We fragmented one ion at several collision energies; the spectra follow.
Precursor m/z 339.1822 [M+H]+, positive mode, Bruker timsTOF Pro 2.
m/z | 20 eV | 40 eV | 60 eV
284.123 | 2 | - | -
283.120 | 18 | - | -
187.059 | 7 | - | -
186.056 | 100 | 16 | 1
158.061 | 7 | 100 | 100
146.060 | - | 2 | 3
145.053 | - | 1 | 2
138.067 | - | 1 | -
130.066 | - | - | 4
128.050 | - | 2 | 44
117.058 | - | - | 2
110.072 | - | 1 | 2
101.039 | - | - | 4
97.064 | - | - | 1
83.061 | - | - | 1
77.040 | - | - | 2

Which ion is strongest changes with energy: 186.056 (C11H8NO2+) at the low end, 158.061 (C10H8NO+) at the high end.
Question: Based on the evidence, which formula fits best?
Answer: C19H22N4O2
Question: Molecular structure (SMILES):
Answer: c1ccc2cccnc2c1OCC(=O)Nc1cc(C)nn1C(C)(C)C
